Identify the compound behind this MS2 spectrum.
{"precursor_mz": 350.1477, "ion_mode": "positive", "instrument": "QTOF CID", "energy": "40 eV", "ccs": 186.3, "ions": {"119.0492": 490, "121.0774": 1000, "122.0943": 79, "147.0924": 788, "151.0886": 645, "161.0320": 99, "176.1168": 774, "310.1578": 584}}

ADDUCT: [M+Na]+
FORMULA: C18H21N3O3
SMILES: Cc1ccccc1C(=O)N1CCOC(C)C1c1nc(C2CC2)no1
